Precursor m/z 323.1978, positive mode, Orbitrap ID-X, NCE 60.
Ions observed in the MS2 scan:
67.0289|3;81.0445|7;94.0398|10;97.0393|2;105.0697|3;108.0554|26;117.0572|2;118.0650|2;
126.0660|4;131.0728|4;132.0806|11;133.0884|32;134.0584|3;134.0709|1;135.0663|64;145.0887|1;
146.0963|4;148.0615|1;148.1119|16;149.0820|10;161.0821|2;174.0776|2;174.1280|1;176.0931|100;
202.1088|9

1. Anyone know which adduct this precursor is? [M+H]+
2. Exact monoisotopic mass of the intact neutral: 322.1906
3. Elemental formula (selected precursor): C18H23N6+
4. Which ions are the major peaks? 202.1088 C10H12N5+; 176.0931 C8H10N5+; 148.1119 C10H14N+; 135.0663 C6H7N4+; 133.0884 C9H11N+; 132.0806 C9H10N+; 131.0728 C9H9N+; 81.0445 C4H5N2+
5. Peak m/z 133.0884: C9H11N+
6. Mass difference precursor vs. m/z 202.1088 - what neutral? C8H11N
7. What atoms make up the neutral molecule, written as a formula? C18H22N6
8. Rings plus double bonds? 11
9. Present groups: aniline nitrogen; benzene ring; piperazine
10. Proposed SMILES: Cc1cccc(N2CCN(c3nccn4c(C)nnc34)CC2)c1C
